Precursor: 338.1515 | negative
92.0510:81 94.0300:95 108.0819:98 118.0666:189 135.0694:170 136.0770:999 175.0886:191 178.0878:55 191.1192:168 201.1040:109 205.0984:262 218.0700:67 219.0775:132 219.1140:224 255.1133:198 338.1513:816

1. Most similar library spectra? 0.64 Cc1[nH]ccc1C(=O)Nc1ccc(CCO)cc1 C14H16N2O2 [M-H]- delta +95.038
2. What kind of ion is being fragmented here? [M-H]-
3. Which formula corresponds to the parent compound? C19H21N3O3
4. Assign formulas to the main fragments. 219.1140 C12H15N2O2-; 219.0775 C11H11N2O3-; 205.0984 C11H13N2O2-; 191.1192 C11H15N2O-; 175.0886 C10H11N2O-; 136.0770 C8H10NO-; 135.0694 C8H9NO-; 118.0666 C8H8N-
5. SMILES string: CC(C)c1cc(C(=O)N2CCN(c3ccccc3)C(=O)C2)cc(O)n1
6. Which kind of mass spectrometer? Bruker timsTOF Pro 2
7. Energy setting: 40 eV
8. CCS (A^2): 194.4
